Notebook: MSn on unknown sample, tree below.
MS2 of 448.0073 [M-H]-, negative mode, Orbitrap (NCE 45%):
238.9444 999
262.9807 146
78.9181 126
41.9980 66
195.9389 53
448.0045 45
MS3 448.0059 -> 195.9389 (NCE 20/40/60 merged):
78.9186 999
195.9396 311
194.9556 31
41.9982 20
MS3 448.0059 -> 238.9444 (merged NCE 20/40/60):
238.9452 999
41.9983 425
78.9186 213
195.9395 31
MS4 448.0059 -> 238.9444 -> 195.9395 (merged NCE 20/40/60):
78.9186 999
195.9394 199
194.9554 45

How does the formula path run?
C19H16BrClN3O3- -(C11H12ClNO)-> C8H4BrN2O2- -(CHNO)-> C7H3BrNO-
{"formula": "C19H17BrClN3O3", "smiles": "O=C(CCCn1c(=O)[nH]c2ccc(Br)cc2c1=O)NCc1cccc(Cl)c1"}
